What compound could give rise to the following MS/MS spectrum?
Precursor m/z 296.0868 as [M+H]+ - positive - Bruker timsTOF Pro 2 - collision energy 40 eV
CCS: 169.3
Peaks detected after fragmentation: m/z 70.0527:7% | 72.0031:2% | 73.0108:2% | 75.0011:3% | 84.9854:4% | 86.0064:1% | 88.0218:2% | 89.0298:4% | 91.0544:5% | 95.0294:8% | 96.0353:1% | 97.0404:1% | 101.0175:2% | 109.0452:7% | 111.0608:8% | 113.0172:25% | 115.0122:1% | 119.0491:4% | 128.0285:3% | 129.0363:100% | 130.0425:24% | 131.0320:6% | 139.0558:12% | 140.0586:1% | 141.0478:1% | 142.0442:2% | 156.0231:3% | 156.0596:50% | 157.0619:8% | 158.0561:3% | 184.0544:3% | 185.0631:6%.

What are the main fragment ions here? 139.0558 C8H8FO+; 119.0491 C8H7O+; 113.0172 C4H5N2S+; 111.0608 C7H8F+; 109.0452 C7H6F+; 95.0294 C6H4F+; 91.0544 C7H7+; 84.9854 C2HN2S+. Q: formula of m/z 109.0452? C7H6F+. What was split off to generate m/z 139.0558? C5H7N3OS. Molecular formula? C13H14FN3O2S. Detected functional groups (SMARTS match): amide, benzene ring, aryl fluoride. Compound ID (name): N-(5-ethyl-1,3,4-thiadiazol-2-yl)-2-(4-fluorophenoxy)propanamide. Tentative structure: CCc1nnc(NC(=O)C(C)Oc2ccc(F)cc2)s1.
